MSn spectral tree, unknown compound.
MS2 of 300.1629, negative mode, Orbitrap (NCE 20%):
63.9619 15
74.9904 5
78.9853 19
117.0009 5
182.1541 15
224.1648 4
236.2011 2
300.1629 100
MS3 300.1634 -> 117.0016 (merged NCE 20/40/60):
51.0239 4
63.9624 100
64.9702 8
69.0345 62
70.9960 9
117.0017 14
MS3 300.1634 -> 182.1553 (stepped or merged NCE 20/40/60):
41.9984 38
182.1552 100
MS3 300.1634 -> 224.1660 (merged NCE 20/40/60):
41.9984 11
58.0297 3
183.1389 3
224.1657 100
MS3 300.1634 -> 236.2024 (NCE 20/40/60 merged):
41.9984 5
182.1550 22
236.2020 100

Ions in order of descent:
C15H26NO3S- -(C11H21NO)-> C4H5O2S-
C15H26NO3S- -(C4H6O2S)-> C11H20NO-
C15H26NO3S- -(O2S)-> C15H26NO-
{"adduct": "[M-H]-", "formula": "C15H27NO3S", "smiles": "CCCCC1CCC(C(=O)NC2CCS(=O)(=O)C2)CC1"}
